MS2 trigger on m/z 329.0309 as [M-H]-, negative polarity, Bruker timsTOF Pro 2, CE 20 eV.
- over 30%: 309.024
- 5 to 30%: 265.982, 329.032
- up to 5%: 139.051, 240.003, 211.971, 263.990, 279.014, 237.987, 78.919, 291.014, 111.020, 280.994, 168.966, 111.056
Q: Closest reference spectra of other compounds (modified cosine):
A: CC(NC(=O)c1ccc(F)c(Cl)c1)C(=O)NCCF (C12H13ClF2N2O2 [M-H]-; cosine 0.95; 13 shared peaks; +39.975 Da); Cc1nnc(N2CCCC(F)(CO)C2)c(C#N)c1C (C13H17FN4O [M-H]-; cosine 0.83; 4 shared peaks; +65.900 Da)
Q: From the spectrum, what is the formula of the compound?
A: C13H16BrFN2O2
Q: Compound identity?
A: 2-[(4-bromo-2-methylphenyl)formamido]-N-(2-fluoroethyl)propanamide
Q: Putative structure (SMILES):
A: C(C)(NC(=O)c1ccc(Br)cc1C)C(=O)NCCF
